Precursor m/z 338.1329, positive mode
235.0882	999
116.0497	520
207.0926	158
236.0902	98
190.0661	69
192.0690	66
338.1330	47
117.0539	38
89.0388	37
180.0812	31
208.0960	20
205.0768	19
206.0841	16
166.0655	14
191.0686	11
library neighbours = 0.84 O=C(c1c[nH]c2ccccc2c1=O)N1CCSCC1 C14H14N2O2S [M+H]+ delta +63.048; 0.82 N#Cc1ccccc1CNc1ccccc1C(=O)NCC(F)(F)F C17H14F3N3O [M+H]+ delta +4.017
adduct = [M+H]+
formula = C19H19N3OS
smiles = N#Cc1ccc(CNc2cccc(C(=O)N3CCSCC3)c2)cc1
name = 4-({[3-(thiomorpholine-4-carbonyl)phenyl]amino}methyl)benzonitrile
instrument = Bruker timsTOF Pro 2
collision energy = stepped 20/40/60 eV
ccs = 182.1
